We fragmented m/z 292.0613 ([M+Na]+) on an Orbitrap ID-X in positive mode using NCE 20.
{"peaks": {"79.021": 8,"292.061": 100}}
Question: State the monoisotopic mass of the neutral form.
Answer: 269.0722
Question: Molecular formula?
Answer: C12H15NO4S
Question: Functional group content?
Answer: carboxylic acid, sulfonamide, benzene ring, piperidine
Question: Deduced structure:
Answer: O=C(O)C1CCCN(S(=O)(=O)c2ccccc2)C1
